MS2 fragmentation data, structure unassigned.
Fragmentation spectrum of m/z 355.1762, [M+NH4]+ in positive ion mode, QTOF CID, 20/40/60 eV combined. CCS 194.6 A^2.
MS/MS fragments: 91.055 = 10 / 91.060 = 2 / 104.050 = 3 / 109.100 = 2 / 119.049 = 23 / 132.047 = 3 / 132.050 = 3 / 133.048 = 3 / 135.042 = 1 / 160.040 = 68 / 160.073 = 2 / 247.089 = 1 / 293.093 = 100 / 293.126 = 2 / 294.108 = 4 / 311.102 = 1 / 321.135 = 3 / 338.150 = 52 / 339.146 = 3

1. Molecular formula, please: C19H19N3O3
2. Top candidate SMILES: CCNC(=O)c1cccc(CNC(=O)c2ccc3c(c2)CC(=O)N3)c1
